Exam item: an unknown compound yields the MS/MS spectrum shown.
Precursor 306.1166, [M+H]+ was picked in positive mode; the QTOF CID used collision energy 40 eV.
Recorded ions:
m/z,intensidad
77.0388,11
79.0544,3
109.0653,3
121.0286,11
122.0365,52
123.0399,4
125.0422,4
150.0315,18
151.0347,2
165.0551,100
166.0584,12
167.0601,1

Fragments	165.0551 C9H9O3+; 150.0315 C8H6O3+; 122.0365 C7H6O2+; 121.0286 C7H5O2+; 77.0388 C6H5+
Diagnostic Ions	77.0388 = phenyl
Formula	C16H19NO3S
Rdbe	8
Smiles	COc1cccc(C(=O)Nc2sc(C)c(C)c2C)c1OC
